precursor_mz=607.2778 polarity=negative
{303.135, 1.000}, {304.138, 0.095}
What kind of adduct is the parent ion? [2M-H]-
Enter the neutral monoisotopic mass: 304.1423
Which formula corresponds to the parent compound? C16H20N2O4
Instrument: Bruker timsTOF Pro 2
Energy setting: 20 eV
Collision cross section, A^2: 234.9
